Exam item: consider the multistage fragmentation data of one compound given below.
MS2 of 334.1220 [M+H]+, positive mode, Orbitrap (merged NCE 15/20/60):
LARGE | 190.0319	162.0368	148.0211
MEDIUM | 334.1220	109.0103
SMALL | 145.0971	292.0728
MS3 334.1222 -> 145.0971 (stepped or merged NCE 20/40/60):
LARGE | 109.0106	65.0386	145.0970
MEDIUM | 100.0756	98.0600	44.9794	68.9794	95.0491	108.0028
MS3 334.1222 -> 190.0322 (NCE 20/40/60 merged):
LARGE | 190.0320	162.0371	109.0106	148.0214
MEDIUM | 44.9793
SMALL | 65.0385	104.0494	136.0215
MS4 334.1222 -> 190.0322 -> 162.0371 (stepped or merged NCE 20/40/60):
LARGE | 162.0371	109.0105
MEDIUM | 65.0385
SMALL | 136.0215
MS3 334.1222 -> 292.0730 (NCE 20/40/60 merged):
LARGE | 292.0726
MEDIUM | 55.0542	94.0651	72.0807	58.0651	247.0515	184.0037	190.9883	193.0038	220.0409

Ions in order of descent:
C16H20N3O3S+ -(C10H7NOS)-> C6H13N2O2+
C16H20N3O3S+ -(C6H12N2O2)-> C10H8NOS+ -(CO)-> C9H8NS+
1. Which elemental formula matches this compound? C16H19N3O3S
2. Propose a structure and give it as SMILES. NC(=O)C1(O)CCN(C(=O)CCc2nc3ccccc3s2)CC1
3. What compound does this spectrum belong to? 1-[3-(1,3-benzothiazol-2-yl)propanoyl]-4-hydroxypiperidine-4-carboxamide
